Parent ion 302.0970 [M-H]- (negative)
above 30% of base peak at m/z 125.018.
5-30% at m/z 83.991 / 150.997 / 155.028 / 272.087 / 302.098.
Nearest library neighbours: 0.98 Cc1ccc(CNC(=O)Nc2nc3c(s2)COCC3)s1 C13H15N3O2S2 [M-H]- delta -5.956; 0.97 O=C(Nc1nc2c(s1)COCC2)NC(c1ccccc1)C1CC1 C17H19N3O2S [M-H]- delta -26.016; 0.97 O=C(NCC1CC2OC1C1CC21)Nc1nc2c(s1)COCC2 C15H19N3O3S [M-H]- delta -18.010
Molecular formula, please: C15H17N3O2S
Annotated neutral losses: CH2O (formaldehyde) to 272.087
Structure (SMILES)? Cc1cccc(CNC(=O)Nc2nc3c(s2)COCC3)c1
Instrument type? Bruker timsTOF Pro 2
Collision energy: stepped 20/40/60 eV
Collision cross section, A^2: 180.1
